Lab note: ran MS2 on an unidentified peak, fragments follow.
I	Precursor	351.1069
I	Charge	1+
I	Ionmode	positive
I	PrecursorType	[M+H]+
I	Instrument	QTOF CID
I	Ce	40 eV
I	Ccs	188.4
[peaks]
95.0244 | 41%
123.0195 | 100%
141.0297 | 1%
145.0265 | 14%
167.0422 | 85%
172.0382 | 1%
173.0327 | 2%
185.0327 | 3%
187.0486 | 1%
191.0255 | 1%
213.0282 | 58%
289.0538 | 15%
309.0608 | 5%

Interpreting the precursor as [M+H]+ gives M = 351.1069 - 1.0073, i.e. 350.0996 Da.
Accurate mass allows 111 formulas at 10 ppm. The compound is C16H13F3N4O2 (+1.6 ppm, 11 rings plus double bonds).
Sub-formulas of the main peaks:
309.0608 C13H8F3N4O2+, loss of propene (C3H6)
289.0538 C13H7F2N4O2+, loss of C3H7F
213.0282 C9H4F3N2O+, loss of C7H10N2O
185.0327 C8H4F3N2+, loss of C8H10N2O2
145.0265 C7H4F3+, loss of C9H10N4O2
95.0244 C4H3N2O+, loss of C12H11F3N2O
Solution: 2-propyl-6-{3-[3-(trifluoromethyl)phenyl]-1,2,4-oxadiazol-5-yl}-2,3-dihydropyridazin-3-one (C16H13F3N4O2), SMILES c1cc(=O)n(CCC)nc1-c1nc(-c2cccc(C(F)(F)F)c2)no1.
